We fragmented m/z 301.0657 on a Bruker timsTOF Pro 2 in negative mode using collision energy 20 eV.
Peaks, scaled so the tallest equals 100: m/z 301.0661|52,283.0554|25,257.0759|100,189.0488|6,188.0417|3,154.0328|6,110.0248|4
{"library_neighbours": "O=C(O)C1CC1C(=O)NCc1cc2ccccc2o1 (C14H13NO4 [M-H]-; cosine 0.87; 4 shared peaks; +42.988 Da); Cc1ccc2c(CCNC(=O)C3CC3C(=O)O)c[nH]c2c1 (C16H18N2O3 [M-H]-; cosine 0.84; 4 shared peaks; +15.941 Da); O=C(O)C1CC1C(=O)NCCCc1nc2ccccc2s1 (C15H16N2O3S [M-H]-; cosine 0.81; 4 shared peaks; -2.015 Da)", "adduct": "[M-H]-", "neutral_mass": "302.0725", "candidate_formulas": "C15H14N2O3S (+1.5 ppm), C20H11FO2 (-4.4 ppm), C16H7FN6 (+4.5 ppm), C17H15ClO3 (+6.6 ppm); 59 CHNOPSFCl formulas within 10 ppm", "formula": "C15H14N2O3S", "name": "2-{[(2-phenyl-1,3-thiazol-4-yl)methyl]carbamoyl}cyclopropane-1-carboxylic acid", "smiles": "O=C(O)C1CC1C(=O)NCc1csc(-c2ccccc2)n1"}
